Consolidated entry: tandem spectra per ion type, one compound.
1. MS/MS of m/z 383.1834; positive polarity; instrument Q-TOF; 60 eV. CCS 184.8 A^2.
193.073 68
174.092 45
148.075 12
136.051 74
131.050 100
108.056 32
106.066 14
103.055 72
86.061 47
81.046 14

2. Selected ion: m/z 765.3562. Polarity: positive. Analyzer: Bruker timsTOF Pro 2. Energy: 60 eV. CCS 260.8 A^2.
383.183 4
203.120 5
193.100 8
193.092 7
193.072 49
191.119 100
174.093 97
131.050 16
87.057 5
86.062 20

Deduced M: 382.1761 from 383.1834 as [M+H]+, 382.1745 from 765.3562 as [2M+H]+.
Formula: C19H22N6O3
Fragments: from the [M+H]+ precursor, 193.073 C8H9N4O2+, 174.092 C11H12NO+, 131.050 C9H7O+, 103.055 C8H7+, 86.061 C4H8NO+
Smiles: Cn1c(=O)c2nc(CN3CCNC(=O)CC3c3ccccc3)[nH]c2n(C)c1=O
Name: 1,3-dimethyl-8-[(5-oxo-7-phenyl-1,4-diazepan-1-yl)methyl]-2,3,6,9-tetrahydro-1H-purine-2,6-dione
